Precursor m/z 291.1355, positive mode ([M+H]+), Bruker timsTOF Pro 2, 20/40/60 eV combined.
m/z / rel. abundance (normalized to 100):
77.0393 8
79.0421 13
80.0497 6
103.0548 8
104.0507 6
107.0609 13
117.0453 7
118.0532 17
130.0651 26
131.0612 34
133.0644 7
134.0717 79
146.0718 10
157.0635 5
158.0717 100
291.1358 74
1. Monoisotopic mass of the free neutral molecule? 290.1280
2. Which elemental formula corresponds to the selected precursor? C16H15N6+
3. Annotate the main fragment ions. 158.0717 C9H8N3+, 146.0718 C8H8N3+, 134.0717 C7H8N3+, 133.0644 C7H7N3+, 131.0612 C8H7N2+, 118.0532 C7H6N2+, 79.0421 C5H5N+, 77.0393 C6H5+
4. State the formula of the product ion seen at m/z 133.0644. C7H7N3+
5. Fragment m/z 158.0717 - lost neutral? C7H7N3
6. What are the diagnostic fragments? 77.0393 = phenyl
7. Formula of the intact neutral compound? C16H14N6
8. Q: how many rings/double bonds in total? 13
9. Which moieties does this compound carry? aniline nitrogen; benzene ring; pyridine; pyrazole
10. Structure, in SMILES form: c1cncc(-c2n[nH]cc2CNc2ccc3[nH]ncc3c2)c1
